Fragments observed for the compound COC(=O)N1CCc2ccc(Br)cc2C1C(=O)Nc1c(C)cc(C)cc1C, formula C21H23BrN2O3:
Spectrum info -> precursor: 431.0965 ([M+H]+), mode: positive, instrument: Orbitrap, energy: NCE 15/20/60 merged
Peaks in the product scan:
(42.0338 4) (C2H4N+)
(144.0806 8) (C10H10N+)
(145.0883 8) (C10H11N+)
(209.9912 3) (C9H9BrN+)
(224.0069 21) (C10H11BrN+)
(267.9967 100) (C11H11BrNO2+)
(295.9918 7) (C12H11BrNO3+)
(431.0967 3) (C21H24BrN2O3+)
